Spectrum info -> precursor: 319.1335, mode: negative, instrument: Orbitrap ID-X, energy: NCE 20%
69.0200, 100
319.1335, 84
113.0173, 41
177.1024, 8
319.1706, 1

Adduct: [M-H]-
Candidate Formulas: C13H21F5O3 (-1.0 ppm), C12H22FN4O3P (-1.8 ppm), C14H20N6OS (-3.6 ppm); 21 CHNOPSFCl formulas within 5 ppm
Formula: C14H20N6OS
Fragments: 113.0173 C4H5N2S-; 69.0200 CHN4-
Smiles: Cc1cnc(NC(=O)CC2(Cn3cnnn3)CCCCC2)s1
